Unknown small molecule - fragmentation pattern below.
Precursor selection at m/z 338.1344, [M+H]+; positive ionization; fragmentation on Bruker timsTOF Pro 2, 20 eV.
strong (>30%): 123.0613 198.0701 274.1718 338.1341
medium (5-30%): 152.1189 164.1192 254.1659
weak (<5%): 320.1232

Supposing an [M+H]+ ion, M works out to 338.1344 - 1.0073 = 337.1271 Da.
Formula: C16H20FN3O2S, +3.3 ppm, RDBE 8 (one of 58 candidates at 10 ppm).
Fragment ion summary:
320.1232 C16H19FN3OS+, loss of water (H2O)
198.0701 C8H12N3OS+, loss of C8H9FO
123.0613 C8H8F+, loss of C8H13N3O2S
Portions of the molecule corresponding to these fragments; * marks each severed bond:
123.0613 *Cc1ccc(C)cc1F
Correct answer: Cc1ccc(CS(=O)(=O)Nc2cc(C3CCCC3)[nH]n2)c(F)c1 with formula C16H20FN3O2S
